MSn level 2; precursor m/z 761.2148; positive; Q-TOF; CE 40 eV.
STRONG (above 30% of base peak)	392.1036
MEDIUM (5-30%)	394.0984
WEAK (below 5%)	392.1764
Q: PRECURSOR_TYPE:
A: [2M+Na]+
Q: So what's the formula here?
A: C21H20ClNO3
